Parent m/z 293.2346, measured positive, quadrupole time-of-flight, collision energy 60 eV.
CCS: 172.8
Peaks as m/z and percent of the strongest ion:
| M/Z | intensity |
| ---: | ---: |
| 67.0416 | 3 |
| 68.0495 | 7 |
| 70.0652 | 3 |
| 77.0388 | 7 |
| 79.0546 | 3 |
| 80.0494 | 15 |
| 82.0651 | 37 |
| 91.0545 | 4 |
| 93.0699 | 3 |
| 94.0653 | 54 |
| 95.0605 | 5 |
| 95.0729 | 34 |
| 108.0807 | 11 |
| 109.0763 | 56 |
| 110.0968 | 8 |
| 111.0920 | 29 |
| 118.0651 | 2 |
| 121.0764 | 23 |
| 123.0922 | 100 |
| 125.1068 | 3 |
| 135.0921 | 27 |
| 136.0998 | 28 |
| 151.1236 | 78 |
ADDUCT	[M+H]+
FRAGMENTS	151.1236 C9H15N2+; 123.0922 C7H11N2+; 109.0763 C6H9N2+
FORMULA	C16H28N4O
SMILES	Cc1nn(C)c(C)c1CC(C)NC(=O)NC1CCCC1C
